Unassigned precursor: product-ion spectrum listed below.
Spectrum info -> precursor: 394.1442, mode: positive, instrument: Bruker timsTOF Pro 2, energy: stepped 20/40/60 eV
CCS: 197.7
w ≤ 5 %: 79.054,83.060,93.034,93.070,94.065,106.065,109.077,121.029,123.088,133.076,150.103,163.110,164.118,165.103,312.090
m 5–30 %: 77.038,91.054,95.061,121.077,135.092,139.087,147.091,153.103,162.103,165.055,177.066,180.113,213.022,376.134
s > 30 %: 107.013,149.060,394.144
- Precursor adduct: [M+H]+
- Formula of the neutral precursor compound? C18H23N3O5S
- What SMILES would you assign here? Cn1cc(C2CN(S(=O)(=O)c3ccc4c(c3)OCCCO4)CC2CO)cn1
- Substance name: [(3S,4R)-1-(3,4-dihydro-2H-1,5-benzodioxepine-7-sulfonyl)-4-(1-methyl-1H-pyrazol-4-yl)pyrrolidin-3-yl]methanol
